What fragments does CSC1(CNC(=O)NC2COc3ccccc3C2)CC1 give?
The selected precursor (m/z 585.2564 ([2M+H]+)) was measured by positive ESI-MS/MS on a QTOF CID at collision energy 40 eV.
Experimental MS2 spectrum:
# w, <5%
70.0664 [C4H8N+]; 144.0480 [C6H10NOS+]
# m, 5-30%
133.0651 [C9H9O+]
# s, >30%
101.0424 [C5H9S+]; 118.0692 [C5H12NS+]; 150.0920 [C9H12NO+]
Collision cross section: 240.8
